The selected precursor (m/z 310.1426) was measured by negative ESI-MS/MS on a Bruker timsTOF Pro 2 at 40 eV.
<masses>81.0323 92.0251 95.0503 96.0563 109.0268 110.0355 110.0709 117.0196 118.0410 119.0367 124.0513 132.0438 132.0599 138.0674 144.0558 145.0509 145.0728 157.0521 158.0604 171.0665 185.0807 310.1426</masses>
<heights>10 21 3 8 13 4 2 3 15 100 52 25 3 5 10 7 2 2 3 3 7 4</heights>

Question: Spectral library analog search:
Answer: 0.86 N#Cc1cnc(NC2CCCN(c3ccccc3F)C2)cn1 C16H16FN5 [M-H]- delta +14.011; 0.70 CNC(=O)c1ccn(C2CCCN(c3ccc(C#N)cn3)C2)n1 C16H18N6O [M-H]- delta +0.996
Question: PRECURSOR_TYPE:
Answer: [M-H]-
Question: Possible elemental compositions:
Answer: C15H17N7O (+1.3 ppm), C12H18FN7O2 (-2.3 ppm), C14H27ClFNOS (+4.1 ppm), C13H27FNO2PS (+4.7 ppm), C11H23ClFN5O2 (-8.2 ppm); 29 CHNOPSFCl formulas within 10 ppm
Question: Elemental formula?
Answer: C15H17N7O
Question: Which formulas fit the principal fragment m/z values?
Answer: 124.0513 C5H6N3O-, 119.0367 C5H3N4-, 118.0410 C6H4N3-, 96.0563 C4H6N3-, 92.0251 C4H2N3-
Question: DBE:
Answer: 11
Question: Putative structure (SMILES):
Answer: Cn1ccnc(N2CCCC(Nc3cnc(C#N)cn3)C2)c1=O
Question: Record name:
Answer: 5-{[1-(4-methyl-3-oxo-3,4-dihydropyrazin-2-yl)piperidin-3-yl]amino}pyrazine-2-carbonitrile
